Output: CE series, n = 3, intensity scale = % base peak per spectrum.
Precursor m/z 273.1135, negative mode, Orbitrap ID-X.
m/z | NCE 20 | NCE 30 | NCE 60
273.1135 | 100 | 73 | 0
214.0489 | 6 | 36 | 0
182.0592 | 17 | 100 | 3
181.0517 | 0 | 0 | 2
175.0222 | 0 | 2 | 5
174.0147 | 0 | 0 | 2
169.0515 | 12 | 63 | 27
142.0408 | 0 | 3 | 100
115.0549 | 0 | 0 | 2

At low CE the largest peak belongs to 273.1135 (C17H13N4-); by high CE, 142.0408 (C8H4N3-) is largest.
{"adduct": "[M-H]-", "formula": "C17H14N4", "smiles": "N#Cc1ccc2ncnc(NCCc3ccccc3)c2c1", "name": "Senexin A"}
